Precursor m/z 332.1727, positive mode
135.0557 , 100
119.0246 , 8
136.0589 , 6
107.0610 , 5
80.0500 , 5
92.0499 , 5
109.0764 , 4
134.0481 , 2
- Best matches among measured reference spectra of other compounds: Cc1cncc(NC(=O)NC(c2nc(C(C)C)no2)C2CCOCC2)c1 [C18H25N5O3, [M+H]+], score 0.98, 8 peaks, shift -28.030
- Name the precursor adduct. [M+H]+
- So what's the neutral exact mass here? 331.1644
- Candidate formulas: C15H29Cl2F2N (+2.8 ppm), C16H21N5O3 (+3.0 ppm), C11H21F4N5O2 (+6.9 ppm); 34 CHNOPSFCl formulas within 10 ppm
- Candidate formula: C16H21N5O3
- Formula, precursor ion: C16H22N5O3+
- Main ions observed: 135.0557 C7H7N2O+; 119.0246 C6H3N2O+; 109.0764 C6H9N2+; 107.0610 C6H7N2+; 92.0499 C6H6N+; 80.0500 C5H6N+
- Compound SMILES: Cc1ccc(NC(=O)NC(c2nc(C)no2)C2CCOCC2)cn1
- Any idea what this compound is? 1-[(3-methyl-1,2,4-oxadiazol-5-yl)(oxan-4-yl)methyl]-3-(6-methylpyridin-3-yl)urea
- Which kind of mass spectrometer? Bruker timsTOF Pro 2
- Collision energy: 60 eV
- CCS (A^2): 188.5
